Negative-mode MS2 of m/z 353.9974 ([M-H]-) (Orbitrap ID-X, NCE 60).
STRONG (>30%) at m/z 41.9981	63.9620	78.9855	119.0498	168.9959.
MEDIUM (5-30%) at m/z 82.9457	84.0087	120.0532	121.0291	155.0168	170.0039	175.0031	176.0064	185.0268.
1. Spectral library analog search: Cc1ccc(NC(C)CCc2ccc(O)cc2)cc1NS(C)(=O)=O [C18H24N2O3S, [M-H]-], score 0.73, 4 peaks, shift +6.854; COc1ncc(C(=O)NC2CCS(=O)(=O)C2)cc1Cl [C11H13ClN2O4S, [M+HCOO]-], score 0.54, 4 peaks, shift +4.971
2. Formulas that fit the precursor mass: C18H7ClFNO4 (-0.2 ppm), C12H15Cl2NO5S (-0.3 ppm), C9H8F6NO5P (+0.7 ppm), C16H3F2N3O5 (+1.7 ppm), C8H13ClF2NO8P (+3.2 ppm); 62 CHNOPSFCl formulas within 5 ppm
3. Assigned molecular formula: C12H15Cl2NO5S
4. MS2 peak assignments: 168.9959 C7H5O3S-; 119.0498 C8H7O-; 78.9855 CH3O2S-; 63.9620 O2S-; 41.9981 CNO-
5. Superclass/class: Benzenoids > Benzene and substituted derivatives > Benzenesulfonyl compounds
6. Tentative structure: CS(=O)(=O)c1ccc(C(O)C(CO)NC(=O)C(Cl)Cl)cc1
7. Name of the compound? thiamphenicol
